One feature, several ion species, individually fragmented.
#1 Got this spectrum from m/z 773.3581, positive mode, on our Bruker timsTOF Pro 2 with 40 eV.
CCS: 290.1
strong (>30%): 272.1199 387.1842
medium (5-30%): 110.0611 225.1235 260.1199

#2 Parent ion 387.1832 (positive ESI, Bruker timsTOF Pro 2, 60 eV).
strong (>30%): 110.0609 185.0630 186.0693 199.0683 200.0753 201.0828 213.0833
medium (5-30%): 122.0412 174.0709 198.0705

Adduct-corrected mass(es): 386.1754 from 773.3581 as [2M+H]+, 386.1759 from 387.1832 as [M+H]+.
FORMULA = C20H23FN4O3
FRAGMENTS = from the [2M+H]+ precursor, 272.1199 C15H15FN3O+, 260.1199 C14H15FN3O+, 225.1235 C11H17N2O3+
SMILES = CN1C(=O)CC(CNC(=O)C2CCCO2)C1c1cnn(-c2ccc(F)cc2)c1
